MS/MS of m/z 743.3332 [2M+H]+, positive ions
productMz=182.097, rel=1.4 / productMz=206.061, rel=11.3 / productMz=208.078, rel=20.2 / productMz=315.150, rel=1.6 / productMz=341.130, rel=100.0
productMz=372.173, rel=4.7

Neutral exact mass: 371.1645
What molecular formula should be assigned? C20H22FN3O3
Precursor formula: C40H45F2N6O6+
MS2 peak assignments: 206.061 C11H9FNO2+
What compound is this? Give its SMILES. CNC(=O)c1ccc(C)c(NC(=O)c2ccc(N3CCOCC3)c(F)c2)c1
Instrument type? Bruker timsTOF Pro 2
Which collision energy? 60 eV
CCS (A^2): 269.5
